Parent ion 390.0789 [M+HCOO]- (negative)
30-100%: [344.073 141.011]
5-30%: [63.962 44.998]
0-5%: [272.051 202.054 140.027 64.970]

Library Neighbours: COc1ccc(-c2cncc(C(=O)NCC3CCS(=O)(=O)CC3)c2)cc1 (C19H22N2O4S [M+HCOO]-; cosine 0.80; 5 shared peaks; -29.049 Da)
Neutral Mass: 345.0802
Candidate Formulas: C12H15N3O9 (-0.4 ppm), C15H20ClNO4S (+1.6 ppm), C9H12F5N7S (+3.5 ppm); 45 CHNOPSFCl formulas within 5 ppm
Formula: C15H20ClNO4S
Fragments: 344.073 C15H19ClNO4S-; 141.011 C7H6ClO-; 63.962 O2S-
Neutral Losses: CH2O2 (formic acid from the adduct) to 344.073
Smiles: Cc1ccc(Cl)c(OC(C)C(=O)NC2CCS(=O)(=O)CC2)c1
Instrument: Orbitrap ID-X
Collision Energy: NCE 15/20/60 merged
